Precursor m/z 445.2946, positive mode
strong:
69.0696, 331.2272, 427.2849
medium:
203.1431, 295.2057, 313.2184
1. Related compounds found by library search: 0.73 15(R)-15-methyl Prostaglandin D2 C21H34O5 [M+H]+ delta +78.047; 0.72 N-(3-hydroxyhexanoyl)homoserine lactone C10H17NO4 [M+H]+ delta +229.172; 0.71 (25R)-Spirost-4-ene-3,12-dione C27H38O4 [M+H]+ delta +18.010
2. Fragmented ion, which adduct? [M+H]+
3. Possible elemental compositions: C27H40O5 (-0.6 ppm), C18H34F2N10O (-2.7 ppm), C17H42Cl2N8O (+3.3 ppm), C28H36N4O (-3.6 ppm); 31 CHNOPSFCl formulas within 5 ppm
4. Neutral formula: C27H40O5
5. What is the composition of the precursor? C27H41O5+
6. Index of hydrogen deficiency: 8
7. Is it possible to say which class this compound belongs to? Prenol lipids / Triterpenoids
8. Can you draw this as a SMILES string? CC1CCC2(OC1)OC1CC3C4CCC5CC(O)C(O)CC5(C)C4=CC(=O)C3(C)C1C2C
9. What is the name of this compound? 9(11)-Dehydromanogenin
10. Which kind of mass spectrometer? Orbitrap ID-X
11. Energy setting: 30% (normalized)
